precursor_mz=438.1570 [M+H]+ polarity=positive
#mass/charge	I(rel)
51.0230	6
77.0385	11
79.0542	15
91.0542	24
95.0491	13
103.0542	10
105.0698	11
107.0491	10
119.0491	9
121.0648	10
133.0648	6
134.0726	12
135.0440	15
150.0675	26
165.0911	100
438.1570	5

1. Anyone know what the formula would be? C22H20FN5O4
2. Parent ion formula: C22H21FN5O4+
3. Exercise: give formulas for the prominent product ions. 165.0911 C10H13O2+, 135.0440 C8H7O2+, 107.0491 C7H7O+, 105.0698 C8H9+, 95.0491 C6H7O+, 91.0542 C7H7+, 79.0542 C6H7+, 77.0385 C6H5+
4. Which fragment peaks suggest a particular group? 121.0648 = methoxybenzyl, 107.0491 = hydroxybenzyl, 91.0542 = benzyl/tropylium, 77.0385 = phenyl
5. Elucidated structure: COc1ccc(CCNc2ncc3c(=O)n(-c4cccc(F)c4)c(=O)[nH]c3n2)cc1OC
6. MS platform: Orbitrap ID-X, MSn scans merged into one pseudo-MS2
7. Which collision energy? merged NCE 20/30/40/60
